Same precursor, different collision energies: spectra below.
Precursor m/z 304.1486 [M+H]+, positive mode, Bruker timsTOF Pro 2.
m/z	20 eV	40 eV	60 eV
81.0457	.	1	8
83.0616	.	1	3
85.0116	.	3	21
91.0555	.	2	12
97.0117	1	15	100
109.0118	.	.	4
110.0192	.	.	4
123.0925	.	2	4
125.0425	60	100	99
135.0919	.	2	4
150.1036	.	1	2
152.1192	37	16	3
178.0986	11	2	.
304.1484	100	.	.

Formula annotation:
C16H21N3OS
Tentative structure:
CC(C)(C(=O)N1CCCC(c2ccn[nH]2)C1)c1cccs1
